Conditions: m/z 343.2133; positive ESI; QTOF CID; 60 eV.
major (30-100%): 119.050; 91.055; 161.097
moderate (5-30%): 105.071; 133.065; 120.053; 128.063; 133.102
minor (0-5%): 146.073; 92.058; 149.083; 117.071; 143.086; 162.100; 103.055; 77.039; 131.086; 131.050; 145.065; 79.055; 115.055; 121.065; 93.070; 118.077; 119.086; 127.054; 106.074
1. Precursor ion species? [M+H]+
2. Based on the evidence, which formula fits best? C19H26N4O2
3. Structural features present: methoxy, tertiary amine, benzene ring, pyrrolidine
4. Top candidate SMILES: COC1CC(c2nc(C)n[nH]2)N(Cc2cccc3c2OC(C)(C)C3)C1
